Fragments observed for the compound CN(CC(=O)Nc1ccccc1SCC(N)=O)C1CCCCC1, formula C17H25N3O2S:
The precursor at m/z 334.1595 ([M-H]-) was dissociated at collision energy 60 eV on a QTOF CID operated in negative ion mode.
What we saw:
123.011: 3; 123.015: 7 = C6H5NS-; 124.023: 81 = C6H6NS-; 134.006: 2 = C7H4NS-; 150.002: 100 = C7H4NOS-; 164.019: 3 = C8H6NOS-
Collision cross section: 182.4
